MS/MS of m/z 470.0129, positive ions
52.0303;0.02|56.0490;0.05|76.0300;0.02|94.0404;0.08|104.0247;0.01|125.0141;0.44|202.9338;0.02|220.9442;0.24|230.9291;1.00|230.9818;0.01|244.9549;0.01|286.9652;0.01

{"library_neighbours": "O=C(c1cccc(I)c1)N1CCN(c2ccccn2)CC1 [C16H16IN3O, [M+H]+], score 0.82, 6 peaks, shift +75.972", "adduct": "[M+H]+", "formula": "C18H17ClIN3O2", "name": "N-(4-chlorobenzyl)-3-[(3-iodobenzoyl)hydrazono]butanamide", "smiles": "CC(CC(=O)NCc1ccc(Cl)cc1)=NNC(=O)c1cccc(I)c1", "instrument": "Orbitrap ID-X", "collision_energy": "NCE 60%"}
